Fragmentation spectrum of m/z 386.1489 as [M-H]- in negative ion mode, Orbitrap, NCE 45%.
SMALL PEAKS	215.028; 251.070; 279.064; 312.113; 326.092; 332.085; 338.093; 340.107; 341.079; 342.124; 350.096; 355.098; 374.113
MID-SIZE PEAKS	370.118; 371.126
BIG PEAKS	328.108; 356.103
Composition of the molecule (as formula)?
C23H21N3O3
Label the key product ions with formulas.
370.118 C22H16N3O3-; 356.103 C21H14N3O3-; 328.108 C20H14N3O2-
SMILES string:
COc1cc2ncnc(Nc3ccc(Oc4ccccc4)cc3C)c2cc1OC
What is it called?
APS-2-79
